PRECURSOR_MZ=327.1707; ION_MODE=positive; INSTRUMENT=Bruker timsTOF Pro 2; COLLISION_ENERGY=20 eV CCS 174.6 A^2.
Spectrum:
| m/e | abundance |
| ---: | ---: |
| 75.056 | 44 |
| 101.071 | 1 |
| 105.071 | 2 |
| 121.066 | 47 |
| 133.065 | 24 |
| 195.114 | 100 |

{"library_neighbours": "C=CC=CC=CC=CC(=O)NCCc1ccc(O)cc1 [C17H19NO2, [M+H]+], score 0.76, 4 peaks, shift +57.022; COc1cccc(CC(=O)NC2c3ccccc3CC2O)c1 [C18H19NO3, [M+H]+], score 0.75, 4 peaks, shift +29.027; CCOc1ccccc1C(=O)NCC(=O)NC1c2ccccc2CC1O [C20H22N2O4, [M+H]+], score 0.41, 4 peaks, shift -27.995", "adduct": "[M+H]+", "candidate_formulas": "C19H22N2O3 (+1.2 ppm), C17H19FN6 (-6.4 ppm), C7H19F5N8O (+9.9 ppm); 42 CHNOPSFCl formulas within 10 ppm", "formula": "C19H22N2O3", "fragments": "195.114 C10H15N2O2+; 133.065 C9H9O+; 121.066 C8H9O+; 75.056 C2H7N2O+", "groups": "phenol; urea; benzene ring", "smiles": "Cc1ccc2c(c1)C(NC(=O)N(C)C(C)c1cccc(O)c1)CO2"}
